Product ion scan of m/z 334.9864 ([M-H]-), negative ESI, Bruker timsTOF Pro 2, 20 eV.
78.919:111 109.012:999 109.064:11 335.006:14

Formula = C14H13BrN2OS
Fragments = 109.012 C6H5S-; 78.919 Br-
Smiles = O=C(NCCSc1ccccc1)c1ccncc1Br
